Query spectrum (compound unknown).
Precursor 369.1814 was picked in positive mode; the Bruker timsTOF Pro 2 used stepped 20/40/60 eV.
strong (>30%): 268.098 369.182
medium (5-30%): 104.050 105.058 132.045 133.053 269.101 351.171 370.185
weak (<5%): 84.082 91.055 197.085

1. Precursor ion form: [M+H]+
2. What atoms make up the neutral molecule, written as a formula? C21H24N2O4
3. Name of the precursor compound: N-[3-(3-hydroxypiperidine-1-carbonyl)phenyl]-2-(3-methylphenoxy)acetamide
4. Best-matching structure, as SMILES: c1(C)cccc(OCC(=O)Nc2cccc(C(=O)N3CCCC(O)C3)c2)c1
